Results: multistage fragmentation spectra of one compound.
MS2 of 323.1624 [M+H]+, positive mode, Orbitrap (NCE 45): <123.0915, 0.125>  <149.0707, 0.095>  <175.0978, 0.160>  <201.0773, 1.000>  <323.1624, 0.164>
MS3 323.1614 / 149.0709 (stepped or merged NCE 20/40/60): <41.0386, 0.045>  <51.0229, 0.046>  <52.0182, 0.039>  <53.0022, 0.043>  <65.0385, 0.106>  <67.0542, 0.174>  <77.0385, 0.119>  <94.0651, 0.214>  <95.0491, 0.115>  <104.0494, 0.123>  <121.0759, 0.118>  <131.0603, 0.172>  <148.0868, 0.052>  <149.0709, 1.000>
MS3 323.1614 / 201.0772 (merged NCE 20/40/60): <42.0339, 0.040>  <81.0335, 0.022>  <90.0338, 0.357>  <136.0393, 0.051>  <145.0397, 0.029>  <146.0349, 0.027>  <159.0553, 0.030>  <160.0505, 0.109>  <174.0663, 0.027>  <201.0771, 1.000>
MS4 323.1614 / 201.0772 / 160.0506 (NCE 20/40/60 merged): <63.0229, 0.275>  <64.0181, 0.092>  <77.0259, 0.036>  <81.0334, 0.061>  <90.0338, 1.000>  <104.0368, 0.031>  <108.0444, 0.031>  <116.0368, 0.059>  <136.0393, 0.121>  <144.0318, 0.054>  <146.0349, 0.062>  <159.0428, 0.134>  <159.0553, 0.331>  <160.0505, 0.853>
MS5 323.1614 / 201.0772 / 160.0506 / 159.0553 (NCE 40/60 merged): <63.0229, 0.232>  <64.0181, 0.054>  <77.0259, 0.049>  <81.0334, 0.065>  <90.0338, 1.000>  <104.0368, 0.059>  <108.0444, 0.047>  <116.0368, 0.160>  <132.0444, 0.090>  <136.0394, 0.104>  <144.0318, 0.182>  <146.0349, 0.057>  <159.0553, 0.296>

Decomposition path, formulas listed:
C17H19N6O+, minus C9H10N4 gives C8H9N2O+
C17H19N6O+, minus C7H10N2 gives C10H9N4O+, minus C2H3N gives C8H6N3O+
Neutral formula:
C17H18N6O
Any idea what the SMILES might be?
CC(C)c1ncncc1C(=O)Nc1cccc(-c2nncn2C)c1
